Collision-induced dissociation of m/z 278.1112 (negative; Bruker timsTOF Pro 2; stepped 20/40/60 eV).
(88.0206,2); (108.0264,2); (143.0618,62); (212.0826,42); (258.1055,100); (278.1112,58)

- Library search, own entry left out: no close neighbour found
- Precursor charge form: [M-H]-
- Formulas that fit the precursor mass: C14H15F2N3O (+0.6 ppm), C17H14FN3 (+4.7 ppm), C10H22N3O2PS (+5.2 ppm), C12H20F2NO2P (-5.4 ppm), C14H18FN3S (-7.4 ppm); 18 CHNOPSFCl formulas within 10 ppm
- Candidate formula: C14H15F2N3O
- Formula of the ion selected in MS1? C14H14F2N3O-
- Loss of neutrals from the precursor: FH (hydrogen fluoride) to 258.1055
- Tentative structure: CC(F)(F)C(=O)NCCNc1ccc2ccccc2n1
